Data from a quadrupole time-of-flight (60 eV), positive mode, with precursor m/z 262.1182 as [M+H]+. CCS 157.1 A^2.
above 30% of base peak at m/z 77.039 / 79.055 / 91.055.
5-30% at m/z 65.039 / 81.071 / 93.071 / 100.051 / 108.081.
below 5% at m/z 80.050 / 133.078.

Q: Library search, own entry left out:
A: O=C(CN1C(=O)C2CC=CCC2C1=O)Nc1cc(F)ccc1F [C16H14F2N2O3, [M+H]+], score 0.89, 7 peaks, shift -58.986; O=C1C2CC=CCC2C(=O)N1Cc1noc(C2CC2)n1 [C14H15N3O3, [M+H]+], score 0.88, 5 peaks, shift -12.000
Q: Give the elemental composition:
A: C13H15N3O3
Q: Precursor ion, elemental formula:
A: C13H16N3O3+
Q: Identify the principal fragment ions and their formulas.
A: 91.055 C7H7+; 81.071 C6H9+; 79.055 C6H7+; 77.039 C6H5+; 65.039 C5H5+
Q: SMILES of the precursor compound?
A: CCc1nc(CN2C(=O)C3CC=CCC3C2=O)no1
Q: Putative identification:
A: 2-[(5-ethyl-1,2,4-oxadiazol-3-yl)methyl]-2,3,3a,4,7,7a-hexahydro-1H-isoindole-1,3-dione
